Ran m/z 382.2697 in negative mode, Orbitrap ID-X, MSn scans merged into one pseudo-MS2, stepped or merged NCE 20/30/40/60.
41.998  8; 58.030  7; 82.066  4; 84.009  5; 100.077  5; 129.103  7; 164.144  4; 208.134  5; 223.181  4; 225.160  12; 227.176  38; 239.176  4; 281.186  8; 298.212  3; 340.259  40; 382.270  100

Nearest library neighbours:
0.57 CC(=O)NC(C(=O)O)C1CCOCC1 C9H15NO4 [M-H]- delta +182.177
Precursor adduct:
[M-H]-
Neutral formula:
C20H37N3O4
Can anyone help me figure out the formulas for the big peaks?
340.259 C18H34N3O3-; 281.186 C15H25N2O3-; 227.176 C12H23N2O2-; 225.160 C12H21N2O2-; 129.103 C6H13N2O-; 84.009 C3H2NO2-; 58.030 C2H4NO-; 41.998 CNO-
Which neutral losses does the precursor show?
C2H2O (ketene) to 340.259
Deduced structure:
CCCCC(C=O)NC(=O)C(CC(C)C)NC(=O)C(CC(C)C)NC(C)=O
Any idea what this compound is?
Calpain inhibitor I
